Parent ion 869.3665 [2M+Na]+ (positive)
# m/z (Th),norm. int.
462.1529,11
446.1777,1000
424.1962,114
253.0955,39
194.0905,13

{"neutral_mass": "423.1882", "formula": "C20H24F3N5O2", "instrument": "Bruker timsTOF Pro 2", "collision_energy": "20/40/60 eV combined", "ccs": "275.7"}
